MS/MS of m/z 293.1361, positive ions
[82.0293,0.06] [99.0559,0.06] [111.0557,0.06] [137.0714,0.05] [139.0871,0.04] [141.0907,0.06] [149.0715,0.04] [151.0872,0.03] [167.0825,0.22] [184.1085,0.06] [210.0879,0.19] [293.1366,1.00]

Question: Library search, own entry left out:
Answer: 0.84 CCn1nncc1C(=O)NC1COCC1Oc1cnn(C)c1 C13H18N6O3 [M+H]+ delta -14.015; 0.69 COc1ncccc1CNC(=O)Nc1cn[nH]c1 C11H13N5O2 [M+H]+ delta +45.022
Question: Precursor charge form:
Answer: [M+H]+
Question: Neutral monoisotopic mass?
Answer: 292.1284
Question: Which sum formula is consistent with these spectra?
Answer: C12H16N6O3
Question: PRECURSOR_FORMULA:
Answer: C12H17N6O3+
Question: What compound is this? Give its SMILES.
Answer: Cn1cc(OC2COCC2NC(=O)c2cnnn2C)cn1
Question: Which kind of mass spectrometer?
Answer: Bruker timsTOF Pro 2
Question: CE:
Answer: 20 eV
Question: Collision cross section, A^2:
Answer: 166.4
